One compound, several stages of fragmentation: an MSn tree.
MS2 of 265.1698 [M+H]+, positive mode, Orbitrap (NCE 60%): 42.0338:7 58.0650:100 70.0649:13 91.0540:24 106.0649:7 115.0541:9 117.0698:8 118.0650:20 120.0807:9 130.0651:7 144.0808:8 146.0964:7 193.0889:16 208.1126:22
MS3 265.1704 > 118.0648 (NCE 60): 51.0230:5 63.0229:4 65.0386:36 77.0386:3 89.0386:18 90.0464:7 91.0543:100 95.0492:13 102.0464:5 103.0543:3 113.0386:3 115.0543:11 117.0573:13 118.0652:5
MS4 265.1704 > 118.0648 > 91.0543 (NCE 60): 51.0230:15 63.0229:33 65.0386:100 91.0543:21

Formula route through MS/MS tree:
C18H21N2+ -(C10H13N)-> C8H8N+ -(CHN)-> C7H7+
- Best-fit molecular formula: C18H20N2
- Class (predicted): Dibenzazepines
- Proposed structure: c12ccccc1N1CCN(C)CC1c1ccccc1C2
- Record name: mianserin
